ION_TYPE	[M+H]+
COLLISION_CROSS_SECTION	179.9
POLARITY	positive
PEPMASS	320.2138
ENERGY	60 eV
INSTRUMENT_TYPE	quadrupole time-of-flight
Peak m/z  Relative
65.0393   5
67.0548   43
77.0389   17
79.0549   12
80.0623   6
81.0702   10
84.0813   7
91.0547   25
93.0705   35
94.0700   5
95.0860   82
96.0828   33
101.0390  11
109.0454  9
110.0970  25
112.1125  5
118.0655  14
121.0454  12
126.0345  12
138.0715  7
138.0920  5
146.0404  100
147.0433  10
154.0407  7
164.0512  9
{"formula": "C18H26FN3O", "smiles": "CN(C)C(CNC(=O)N1CCCC12CCC2)c1ccc(F)cc1"}
